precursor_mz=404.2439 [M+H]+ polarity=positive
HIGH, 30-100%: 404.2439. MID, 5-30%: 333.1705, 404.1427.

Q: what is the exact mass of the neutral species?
403.2372
Anyone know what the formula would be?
C24H29N5O
DBE:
13
Annotation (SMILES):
Cc1ccc(-c2cc3c(N4CCCC(C(=O)NCC5CC5)C4)nccn3n2)c(C)c1
Which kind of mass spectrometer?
Orbitrap ID-X
Collision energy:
NCE 20
